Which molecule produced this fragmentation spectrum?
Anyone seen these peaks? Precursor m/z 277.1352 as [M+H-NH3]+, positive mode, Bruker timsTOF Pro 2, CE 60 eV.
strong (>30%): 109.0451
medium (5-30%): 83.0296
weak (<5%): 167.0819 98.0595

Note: [M+H-NH3]+ assumed; M = 277.1352 + 16.0193 = 293.1545 Da.
Formula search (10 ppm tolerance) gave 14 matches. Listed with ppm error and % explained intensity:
C8H20FN9S -0.6 ppm, 100%
C15H20FN3O2 +1.8 ppm, 100%
C12H21F2N3O3 -2.1 ppm, 100%
C10H21ClFN7 +4.7 ppm, 100%
C8H17F2N9O +7.0 ppm, 100%
Coverage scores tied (C15H20FN3O2, C8H20FN9S); formula set to C15H20FN3O2 (+1.8 ppm, RDBE 7).
Taking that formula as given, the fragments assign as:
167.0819 C8H11N2O2+, loss of C7H7F
109.0451 C7H6F+, loss of C8H12N2O2; fluorobenzyl
Structural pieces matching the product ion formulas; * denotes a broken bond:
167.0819 *C(=O)N1CCC(NC(=O)C(*)C)C1
109.0451 *Cc1cccc(F)c1
These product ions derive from CC(Cc1cccc(F)c1)C(=O)NC1CCN(C(N)=O)C1, molecular formula C15H20FN3O2.
